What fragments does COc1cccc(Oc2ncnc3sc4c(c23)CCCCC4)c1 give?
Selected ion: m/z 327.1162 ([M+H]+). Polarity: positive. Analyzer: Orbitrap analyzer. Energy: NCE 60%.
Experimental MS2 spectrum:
s [above 30% of base peak]	194.063 140.016 115.054
m [5-30%]	327.116 [C18H19N2O2S+] 221.075 [C11H13N2OS+] 177.037 176.053 166.069 149.042 134.060 134.018 133.088 132.081 125.060 [C7H9O2+] 117.070 116.062 112.021 105.070 95.049 [C6H7O+] 91.054 [C7H7+]
